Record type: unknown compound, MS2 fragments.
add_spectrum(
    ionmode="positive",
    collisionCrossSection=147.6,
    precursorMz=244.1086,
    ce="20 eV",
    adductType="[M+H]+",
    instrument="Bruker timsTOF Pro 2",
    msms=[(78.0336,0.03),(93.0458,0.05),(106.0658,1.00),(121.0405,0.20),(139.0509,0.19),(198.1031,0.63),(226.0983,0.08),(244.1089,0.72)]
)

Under [M+H]+, neutral M equals 244.1086 - 1.0073 = 243.1013 Da.
Candidates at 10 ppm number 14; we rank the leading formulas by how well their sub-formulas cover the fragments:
C13H13N3O2 +2.2 ppm, 100%
C10H14FN3O3 -2.5 ppm, 71%
C5H15ClFN7O +1.1 ppm, 70%
C8H14ClN7 +5.8 ppm, 68%
In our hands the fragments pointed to C13H13N3O2: +2.2 ppm, RDBE 9.
Fragment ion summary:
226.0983 C13H12N3O+, loss of water (H2O)
198.1031 C12H12N3+, loss of formic acid (or H2O + CO) (CH2O2)
139.0509 C6H7N2O2+, loss of C7H7N
121.0405 C6H5N2O+, loss of C7H9NO
106.0658 C7H8N+, loss of C6H6N2O2
93.0458 C5H5N2+, loss of C8H9NO2
Matched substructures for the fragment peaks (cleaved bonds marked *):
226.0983 *C(=O)c1cccc(NC(C)c2ccccn2)n1
198.1031 *c1cccc(NC(C)c2ccccn2)n1
139.0509 *Nc1cccc(C(=O)O)n1
121.0405 *Nc1cccc(C(*)=O)n1
With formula C13H13N3O2, the structure that explains the spectrum is CC(Nc1cccc(C(=O)O)n1)c1ccccn1.
